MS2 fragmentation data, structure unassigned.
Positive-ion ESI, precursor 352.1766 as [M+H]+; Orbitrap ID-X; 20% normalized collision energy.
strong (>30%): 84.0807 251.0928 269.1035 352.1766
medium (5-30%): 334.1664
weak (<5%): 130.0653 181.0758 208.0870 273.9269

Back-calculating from [M+H]+, 352.1766 - 1.0073 yields a neutral mass of 351.1693 Da.
Candidates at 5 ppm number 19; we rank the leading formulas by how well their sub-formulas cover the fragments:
C19H21N5O2 -0.6 ppm, 100%
C19H29NOS2 +0.8 ppm, 98%
C10H23FN9O2P -0.9 ppm, 98%
C11H22F5N5O2 -0.1 ppm, 97%
Evidence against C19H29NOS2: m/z 208.0870 is matched only by C13H10N3+ from C19H21N5O2.
Taking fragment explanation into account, C19H21N5O2 ranks highest (-0.6 ppm; RDBE 12).
Here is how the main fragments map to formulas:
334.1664 C19H20N5O+, loss of water (H2O)
251.0928 C14H11N4O+, loss of C5H11NO
130.0653 C9H8N+, loss of C10H14N4O2
84.0807 C5H10N+, loss of C14H12N4O2; tetrahydropyridinium (piperidine type)
Bond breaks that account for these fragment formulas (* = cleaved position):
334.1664 *C1CCCN(C(=O)c2cccc(NCc3cnc4ccnn4c3)c2)C1
251.0928 *C(=O)c1cccc(NCc2cnc3ccnn3c2)c1
84.0807 *C1CCCN(*)C1
The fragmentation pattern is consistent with C1CCN(C(=O)c2cccc(NCc3cnc4ccnn4c3)c2)CC1O, formula C19H21N5O2.
